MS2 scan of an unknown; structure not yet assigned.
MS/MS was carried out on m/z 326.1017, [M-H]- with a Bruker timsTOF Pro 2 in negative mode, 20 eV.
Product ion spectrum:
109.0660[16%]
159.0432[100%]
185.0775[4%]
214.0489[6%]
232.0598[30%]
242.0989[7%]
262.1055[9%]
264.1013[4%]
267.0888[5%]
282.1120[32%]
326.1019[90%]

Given [M-H]-, one obtains M = 326.1017 + 1.0073 = 327.1090 Da.
Of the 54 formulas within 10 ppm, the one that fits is C16H16F3NO3 (+2.3 ppm, RDBE 8).
Identify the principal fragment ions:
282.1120 C15H15F3NO-, loss of carbon dioxide (CO2)
267.0888 C14H12F3NO-, loss of C2H3O2
264.1013 C15H13F3N-, loss of CH2O3
262.1055 C12H15F3NO2-, loss of C4O
242.0989 C15H13FNO-, loss of CH2F2O2
232.0598 C10H9F3NO2-, loss of C6H6O
214.0489 C10H7F3NO-, loss of C6H8O2
159.0432 C8H6F3-, loss of C8H9NO3
109.0660 C7H9O-, loss of C9H6F3NO2
These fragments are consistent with 2-[1-(cyclopent-3-en-1-yl)-N-{[4-(trifluoromethyl)phenyl]methyl}formamido]acetic acid, C16H16F3NO3 (O=C(O)CN(Cc1ccc(C(F)(F)F)cc1)C(=O)C1CC=CC1).
